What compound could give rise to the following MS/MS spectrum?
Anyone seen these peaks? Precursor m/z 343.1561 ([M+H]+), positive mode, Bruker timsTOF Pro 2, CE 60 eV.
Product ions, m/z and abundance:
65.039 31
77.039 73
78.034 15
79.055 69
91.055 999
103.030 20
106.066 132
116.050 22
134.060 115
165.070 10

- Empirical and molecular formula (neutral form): C21H18N4O
- Any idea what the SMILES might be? N#Cc1ccc(N(Cc2ccccc2)Cc2cccc(C(N)=O)c2)nc1
